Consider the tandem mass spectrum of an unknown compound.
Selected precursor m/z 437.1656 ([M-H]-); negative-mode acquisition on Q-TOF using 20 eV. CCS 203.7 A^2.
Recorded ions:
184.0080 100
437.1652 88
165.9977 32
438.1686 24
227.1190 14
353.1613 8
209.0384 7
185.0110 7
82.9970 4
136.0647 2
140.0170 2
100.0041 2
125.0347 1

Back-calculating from [M-H]-, 437.1656 + 1.0073 yields a neutral mass of 438.1729 Da.
Taking C23H26N4O3S from the 203 candidates at 10 ppm (+0.7 ppm error, RDBE 13).
Peak-by-peak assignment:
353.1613 C19H21N4O3-, loss of C4H4S
227.1190 C14H15N2O-, loss of C9H10N2O2S
209.0384 C9H9N2O2S-, loss of C14H16N2O
165.9977 C7H4NO2S-, loss of C16H21N3O
82.9970 C4H3S-, loss of C19H22N4O3
Explained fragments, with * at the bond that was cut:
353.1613 *C(=O)NCC(=O)N1CCOCC1c1c(C)nn(Cc2ccccc2)c1C
227.1190 *OCC(*)c1c(C)nn(Cc2ccccc2)c1C
209.0384 *CCN(*)C(=O)CNC(=O)c1cccs1
165.9977 *C(=O)CNC(=O)c1cccs1
Structure: Cc1nn(Cc2ccccc2)c(C)c1C1COCCN1C(=O)CNC(=O)c1cccs1 (C23H26N4O3S).
